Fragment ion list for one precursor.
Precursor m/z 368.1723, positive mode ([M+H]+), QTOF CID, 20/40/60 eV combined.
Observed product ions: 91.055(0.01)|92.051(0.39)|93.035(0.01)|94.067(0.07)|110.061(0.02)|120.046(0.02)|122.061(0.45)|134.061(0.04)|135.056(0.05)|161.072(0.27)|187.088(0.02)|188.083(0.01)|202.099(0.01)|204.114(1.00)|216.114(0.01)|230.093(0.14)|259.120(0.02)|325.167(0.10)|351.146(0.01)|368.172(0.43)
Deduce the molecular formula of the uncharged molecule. C19H21N5O3. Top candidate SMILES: n1c(N2CCN(C(=O)NCc3cccnc3OC)CC2)oc2ccccc12.
